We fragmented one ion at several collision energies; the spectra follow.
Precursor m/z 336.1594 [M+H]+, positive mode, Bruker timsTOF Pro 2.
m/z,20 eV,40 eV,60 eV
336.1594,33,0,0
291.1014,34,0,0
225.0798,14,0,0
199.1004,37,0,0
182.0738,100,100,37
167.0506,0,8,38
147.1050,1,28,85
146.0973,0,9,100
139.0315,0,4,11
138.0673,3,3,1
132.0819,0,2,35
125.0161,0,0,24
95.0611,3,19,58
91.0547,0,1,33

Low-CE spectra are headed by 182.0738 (C10H13ClN+); high-CE spectra are headed by 146.0973 (C10H12N+).
Fragments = 291.1014 C14H16ClN4O+; 225.0798 C11H14ClN2O+; 199.1004 C10H16ClN2+; 182.0738 C10H13ClN+; 147.1050 C10H13N+; 146.0973 C10H12N+; 139.0315 C8H8Cl+; 132.0819 C9H10N+
Formula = C16H22ClN5O
Smiles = CN(C)CC(NC(=O)NCc1ccnn1C)c1ccc(Cl)cc1
